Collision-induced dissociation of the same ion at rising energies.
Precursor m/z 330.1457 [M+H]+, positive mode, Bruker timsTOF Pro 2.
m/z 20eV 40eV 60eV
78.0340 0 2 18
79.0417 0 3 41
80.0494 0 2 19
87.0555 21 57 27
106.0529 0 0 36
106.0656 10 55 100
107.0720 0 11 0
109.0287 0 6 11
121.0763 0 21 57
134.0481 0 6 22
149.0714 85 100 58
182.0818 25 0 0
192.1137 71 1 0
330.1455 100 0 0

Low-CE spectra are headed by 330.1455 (C17H20N3O4+); high-CE spectra are headed by 106.0656 (C7H8N+).
Write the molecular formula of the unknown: C17H19N3O4
In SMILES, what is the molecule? CC(NC(=O)NCCOc1ccc2c(c1)OCO2)c1cccnc1
